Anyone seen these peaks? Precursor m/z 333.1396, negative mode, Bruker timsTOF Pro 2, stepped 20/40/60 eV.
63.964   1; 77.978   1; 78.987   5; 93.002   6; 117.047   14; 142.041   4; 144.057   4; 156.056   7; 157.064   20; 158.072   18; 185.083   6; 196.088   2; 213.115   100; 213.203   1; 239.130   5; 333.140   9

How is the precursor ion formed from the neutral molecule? [M-H]-
Identify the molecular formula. C16H22N4O2S
Proposed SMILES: CC(CS(C)(=O)=O)N(Cc1nc(N)c2ccccc2n1)C1CC1
